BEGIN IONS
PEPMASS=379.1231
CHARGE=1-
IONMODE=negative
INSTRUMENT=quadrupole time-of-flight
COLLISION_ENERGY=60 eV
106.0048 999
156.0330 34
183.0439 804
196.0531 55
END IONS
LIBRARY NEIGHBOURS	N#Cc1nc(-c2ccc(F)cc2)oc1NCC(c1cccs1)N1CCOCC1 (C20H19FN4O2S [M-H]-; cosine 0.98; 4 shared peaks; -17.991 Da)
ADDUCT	[M-H]-
FORMULA	C20H20N4O2S
FRAGMENTS	196.0531 C11H6N3O-; 156.0330 C9H4N2O-; 106.0048 C4N3O-
NAME	5-{[2-(morpholin-4-yl)-2-(thiophen-2-yl)ethyl]amino}-2-phenyl-1,3-oxazole-4-carbonitrile
SMILES	N#Cc1nc(-c2ccccc2)oc1NCC(c1cccs1)N1CCOCC1
